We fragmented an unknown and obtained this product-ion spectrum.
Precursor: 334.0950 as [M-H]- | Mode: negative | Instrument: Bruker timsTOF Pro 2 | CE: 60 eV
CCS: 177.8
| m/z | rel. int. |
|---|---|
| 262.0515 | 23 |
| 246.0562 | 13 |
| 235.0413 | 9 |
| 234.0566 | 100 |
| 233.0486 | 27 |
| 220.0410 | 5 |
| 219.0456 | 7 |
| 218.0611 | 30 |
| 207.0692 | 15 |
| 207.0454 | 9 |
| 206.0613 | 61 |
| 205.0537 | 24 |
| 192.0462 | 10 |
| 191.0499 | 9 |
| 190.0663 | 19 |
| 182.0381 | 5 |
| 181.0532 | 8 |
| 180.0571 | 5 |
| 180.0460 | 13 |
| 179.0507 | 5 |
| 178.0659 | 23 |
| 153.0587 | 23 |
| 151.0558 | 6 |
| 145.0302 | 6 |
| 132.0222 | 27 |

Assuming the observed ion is [M-H]-, M is 334.0950 + 1.0073 = 335.1023 Da.
Only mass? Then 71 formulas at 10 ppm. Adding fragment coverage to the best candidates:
C10H19ClN7O2P -1.1 ppm, 100%
C17H13N5O3 +1.3 ppm, 100%
C14H14FN5O4 -2.1 ppm, 99%
C11H14N9O2P +4.4 ppm, 100%
C11H15F2N5O5 -5.5 ppm, 98%
Tied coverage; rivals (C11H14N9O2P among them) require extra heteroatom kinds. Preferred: C17H13N5O3, +1.3 ppm, RDBE 14.
Fragment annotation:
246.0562 C16H8NO2-, loss of CH4N4O
234.0566 C15H8NO2-, loss of C2H4N4O
218.0611 C15H8NO-, loss of C2H4N4O2
206.0613 C14H8NO-, loss of C3H4N4O2
190.0663 C14H8N-, loss of C3H4N4O3
Final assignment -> 5-methoxy-N-[3-(1H-1,2,3,4-tetrazol-5-yl)phenyl]-1-benzofuran-3-carboxamide, C17H13N5O3, [nH]1nnnc1-c1cccc(NC(=O)c2coc3ccc(OC)cc23)c1
